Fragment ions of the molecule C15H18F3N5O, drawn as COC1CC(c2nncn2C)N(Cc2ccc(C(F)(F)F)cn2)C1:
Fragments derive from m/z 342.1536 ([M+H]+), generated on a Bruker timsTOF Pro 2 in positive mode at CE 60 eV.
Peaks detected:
M/Z, int, label
80.0503, 0.314, 
140.0314, 0.284, 
148.0376, 0.416, C6H5F3N+
160.0379, 1.000, C7H5F3N+
198.0531, 0.302, C10H7F3N+
200.0689, 0.127, C10H9F3N+
210.0534, 0.182, C11H7F3N+
227.0794, 0.491, C11H10F3N2+
Ion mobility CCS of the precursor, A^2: 174.9
